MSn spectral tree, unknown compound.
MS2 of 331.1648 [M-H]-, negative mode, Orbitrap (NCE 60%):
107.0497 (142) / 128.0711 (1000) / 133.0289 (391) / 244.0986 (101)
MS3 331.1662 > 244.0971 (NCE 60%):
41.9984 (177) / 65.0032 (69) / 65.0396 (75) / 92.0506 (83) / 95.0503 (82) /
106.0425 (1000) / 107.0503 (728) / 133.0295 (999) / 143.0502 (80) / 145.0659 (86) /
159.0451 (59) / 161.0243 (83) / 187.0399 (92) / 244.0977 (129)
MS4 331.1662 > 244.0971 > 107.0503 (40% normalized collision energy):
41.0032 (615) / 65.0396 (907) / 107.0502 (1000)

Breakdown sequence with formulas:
C18H23N2O4- -(C4H9NO)-> C14H14NO3- -(C7H7NO2)-> C7H7O-
FORMULA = C18H24N2O4
SMILES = C(=O)(Cc1cccc(O)c1)N1CCC(C(=O)N2CCOCC2)CC1
